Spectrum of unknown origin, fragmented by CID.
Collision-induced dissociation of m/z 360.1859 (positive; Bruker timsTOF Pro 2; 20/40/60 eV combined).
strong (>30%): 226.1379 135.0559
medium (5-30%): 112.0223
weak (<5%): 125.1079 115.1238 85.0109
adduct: [M+H]+
formula: C18H25N5OS
name: 3-({methyl[(4-methyl-1,3-thiazol-5-yl)methyl]amino}methyl)-N-(2-methylpyridin-4-yl)pyrrolidine-1-carboxamide
smiles: Cc1cc(NC(=O)N2CCC(CN(C)Cc3scnc3C)C2)ccn1
